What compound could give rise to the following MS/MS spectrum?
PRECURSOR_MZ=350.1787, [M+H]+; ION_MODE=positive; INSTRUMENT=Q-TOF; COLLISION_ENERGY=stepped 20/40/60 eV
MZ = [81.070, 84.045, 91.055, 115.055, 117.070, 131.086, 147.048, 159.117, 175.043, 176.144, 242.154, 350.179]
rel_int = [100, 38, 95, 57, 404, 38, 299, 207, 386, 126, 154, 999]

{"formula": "C19H27NO3S", "groups": "amide, sulfone, benzene ring, pyrrolidine", "smiles": "CC1(C)CC(c2ccccc2)N(C(=O)CC2CCCS(=O)(=O)C2)C1"}
